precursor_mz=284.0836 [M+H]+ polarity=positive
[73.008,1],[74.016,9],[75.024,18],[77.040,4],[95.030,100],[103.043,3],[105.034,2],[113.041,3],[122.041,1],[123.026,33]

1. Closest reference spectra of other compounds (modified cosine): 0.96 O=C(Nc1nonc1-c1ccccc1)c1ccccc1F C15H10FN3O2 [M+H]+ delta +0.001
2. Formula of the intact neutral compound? C15H10FN3O2
3. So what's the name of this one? 4-fluoro-N-(4-phenyl-1,2,5-oxadiazol-3-yl)benzamide
4. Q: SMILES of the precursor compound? O=C(Nc1nonc1-c1ccccc1)c1ccc(F)cc1
5. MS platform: Bruker timsTOF Pro 2
6. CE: 60 eV
7. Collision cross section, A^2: 159.8
